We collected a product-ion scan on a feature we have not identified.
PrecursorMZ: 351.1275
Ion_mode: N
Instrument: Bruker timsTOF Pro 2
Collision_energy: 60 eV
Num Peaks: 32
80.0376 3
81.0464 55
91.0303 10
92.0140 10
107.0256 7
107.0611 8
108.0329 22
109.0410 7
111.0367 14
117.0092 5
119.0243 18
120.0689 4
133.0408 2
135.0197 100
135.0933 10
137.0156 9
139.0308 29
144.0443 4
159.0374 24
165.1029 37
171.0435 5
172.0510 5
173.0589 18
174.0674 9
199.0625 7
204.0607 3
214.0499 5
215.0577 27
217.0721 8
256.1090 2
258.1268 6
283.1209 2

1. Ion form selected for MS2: [M-H]-
2. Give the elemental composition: C16H18F2N4O3
3. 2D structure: Cc1nn(C2CCOCC2)cc1C(=O)Nc1ccc(OC(F)F)nc1
